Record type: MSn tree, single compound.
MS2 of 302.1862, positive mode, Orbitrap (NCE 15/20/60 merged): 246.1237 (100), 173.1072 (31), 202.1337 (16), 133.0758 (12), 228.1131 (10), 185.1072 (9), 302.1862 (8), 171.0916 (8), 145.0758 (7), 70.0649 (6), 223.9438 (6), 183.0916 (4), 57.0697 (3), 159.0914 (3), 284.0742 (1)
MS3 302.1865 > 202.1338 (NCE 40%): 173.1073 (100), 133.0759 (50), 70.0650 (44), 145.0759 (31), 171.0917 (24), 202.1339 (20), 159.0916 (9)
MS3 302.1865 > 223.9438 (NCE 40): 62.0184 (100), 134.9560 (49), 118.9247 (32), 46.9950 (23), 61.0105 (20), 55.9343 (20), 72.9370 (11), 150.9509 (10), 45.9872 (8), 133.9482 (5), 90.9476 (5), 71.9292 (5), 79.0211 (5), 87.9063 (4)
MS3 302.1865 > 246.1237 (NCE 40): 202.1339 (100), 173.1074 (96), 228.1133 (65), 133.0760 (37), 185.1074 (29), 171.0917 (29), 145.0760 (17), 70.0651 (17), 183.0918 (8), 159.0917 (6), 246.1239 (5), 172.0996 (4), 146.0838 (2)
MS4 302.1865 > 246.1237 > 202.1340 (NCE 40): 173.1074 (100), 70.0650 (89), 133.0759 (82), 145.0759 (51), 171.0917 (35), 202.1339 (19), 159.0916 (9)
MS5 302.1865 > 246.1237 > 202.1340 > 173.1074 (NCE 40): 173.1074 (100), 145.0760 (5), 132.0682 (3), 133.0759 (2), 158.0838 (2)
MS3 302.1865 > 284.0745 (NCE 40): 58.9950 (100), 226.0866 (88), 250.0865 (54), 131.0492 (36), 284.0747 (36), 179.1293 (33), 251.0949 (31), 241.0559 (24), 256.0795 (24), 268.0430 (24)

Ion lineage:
C17H24N3O2+ -(C5H8O2)-> C12H16N3+
C17H24N3O2+ -(C4H8)-> C13H16N3O2+ -(CO2)-> C12H16N3+ -(CH3N)-> C11H13N2+
PRECURSOR_TYPE:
[M+H]+
What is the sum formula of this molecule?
C17H23N3O2
What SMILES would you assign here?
Cn1c(C2CCN(C(=O)OC(C)(C)C)C2)nc2ccccc21
